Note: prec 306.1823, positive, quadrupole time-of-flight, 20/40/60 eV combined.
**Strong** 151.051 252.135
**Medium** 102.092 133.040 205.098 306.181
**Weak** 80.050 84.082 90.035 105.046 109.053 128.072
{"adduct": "[M+H]+", "formula": "C16H23N3O3", "smiles": "C(=O)(NCc1ccnc(OCC2CC2)c1)N1CCOC(C)C1"}
